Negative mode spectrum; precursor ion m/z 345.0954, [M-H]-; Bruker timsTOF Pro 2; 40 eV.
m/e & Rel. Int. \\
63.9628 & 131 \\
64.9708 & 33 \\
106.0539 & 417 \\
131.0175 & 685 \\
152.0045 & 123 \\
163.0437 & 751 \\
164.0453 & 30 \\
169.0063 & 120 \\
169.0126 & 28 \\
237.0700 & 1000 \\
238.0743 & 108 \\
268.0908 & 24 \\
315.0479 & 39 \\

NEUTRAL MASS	346.1021
CANDIDATE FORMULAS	C14H22N2O4S2 (+1.7 ppm), C19H16F2O4 (+2.9 ppm), C9H15ClF4N8 (-5.1 ppm); 94 CHNOPSFCl formulas within 10 ppm
FORMULA	C14H22N2O4S2
SMILES	COC(CS(=O)(=O)Nc1ccccc1N=S(C)(C)=O)C1CC1
